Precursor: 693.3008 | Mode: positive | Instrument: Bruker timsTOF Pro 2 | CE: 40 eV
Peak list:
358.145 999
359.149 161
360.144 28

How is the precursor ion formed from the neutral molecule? [2M+Na]+. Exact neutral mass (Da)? 335.1555. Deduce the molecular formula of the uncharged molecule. C18H25NO3S. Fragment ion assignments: 358.145 C18H25NNaO3S+.
